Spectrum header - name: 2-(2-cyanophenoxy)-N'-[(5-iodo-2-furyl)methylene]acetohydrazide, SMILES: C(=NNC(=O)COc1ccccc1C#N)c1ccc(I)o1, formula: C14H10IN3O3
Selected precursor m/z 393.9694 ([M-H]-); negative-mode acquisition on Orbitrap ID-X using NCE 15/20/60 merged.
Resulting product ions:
393.9696 = 3 / 335.9636 = 2 / 219.9256 = 10 C5H3INO- / 175.0505 = 3 C9H7N2O2- / 126.9041 = 100 I- / 118.0291 = 40 C7H4NO-
